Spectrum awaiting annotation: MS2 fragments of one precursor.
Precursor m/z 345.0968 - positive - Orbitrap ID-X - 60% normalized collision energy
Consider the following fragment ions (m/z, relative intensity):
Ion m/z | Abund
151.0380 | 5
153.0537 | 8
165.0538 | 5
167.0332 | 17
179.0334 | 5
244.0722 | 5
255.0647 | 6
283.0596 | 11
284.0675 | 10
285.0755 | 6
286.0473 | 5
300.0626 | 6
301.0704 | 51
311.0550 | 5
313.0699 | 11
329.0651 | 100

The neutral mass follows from [M+H]+ as 345.0968 - 1.0073 = 344.0895 Da.
The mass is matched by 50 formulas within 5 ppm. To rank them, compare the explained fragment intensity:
C11H16N6O5S -2.2 ppm, 100%
C18H16O7 -0.2 ppm, 98%
C16H18F2O4S +0.4 ppm, 98%
Coverage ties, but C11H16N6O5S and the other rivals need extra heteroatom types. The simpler C18H16O7 is right (-0.2 ppm; RDBE 11).
Given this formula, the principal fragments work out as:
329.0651 C17H13O7+, loss of CH4
313.0699 C17H13O6+, loss of methanol (CH4O)
301.0704 C16H13O6+, loss of C2H4O
284.0675 C16H12O5+, loss of C2H5O2
283.0596 C16H11O5+, loss of C2H6O2
255.0647 C15H11O4+, loss of C3H6O3
167.0332 C8H7O4+, loss of C10H10O3
Everything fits Quercetin 3',4',7-trimethyl ether, C18H16O7, SMILES COc1cc(O)c2c(=O)c(O)c(-c3ccc(OC)c(OC)c3)oc2c1.
Biosynthetic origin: Shikimates and Phenylpropanoids > Flavonoids > Flavonols
